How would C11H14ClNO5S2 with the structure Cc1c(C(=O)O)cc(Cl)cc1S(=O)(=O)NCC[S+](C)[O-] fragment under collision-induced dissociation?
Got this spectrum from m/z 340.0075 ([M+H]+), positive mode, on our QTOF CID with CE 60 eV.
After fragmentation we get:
77.040(1.00)[C6H5+] 89.039(0.04)[C7H5+] 99.000(0.10) 104.050(0.04) 105.034(0.12)[C7H5O+] 108.003(0.11) 113.016(0.68)[C6H6Cl+] 117.058(0.09) 123.000(0.31)[C7H4Cl+] 124.008(0.18) 130.066(0.06) 131.073(0.09) 141.011(0.05)[C7H6ClO+] 142.973(0.05)[C6H4ClS+] 150.995(0.04)[C8H4ClO+] 166.042(0.04).
CCS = 174.0
